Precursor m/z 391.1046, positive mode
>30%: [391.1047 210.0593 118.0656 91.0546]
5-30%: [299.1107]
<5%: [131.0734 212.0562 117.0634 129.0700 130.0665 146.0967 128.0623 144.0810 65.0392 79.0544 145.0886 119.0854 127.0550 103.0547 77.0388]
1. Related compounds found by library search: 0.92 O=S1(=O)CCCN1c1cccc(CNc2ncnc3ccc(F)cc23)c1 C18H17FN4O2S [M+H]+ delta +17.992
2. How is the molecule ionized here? [M+H]+
3. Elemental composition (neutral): C18H16F2N4O2S
4. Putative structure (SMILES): O=S1(=O)CCCN1c1cccc(CNc2ncnc3cc(F)c(F)cc23)c1
5. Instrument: Bruker timsTOF Pro 2
6. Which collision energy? 20/40/60 eV combined
7. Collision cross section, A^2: 181.2
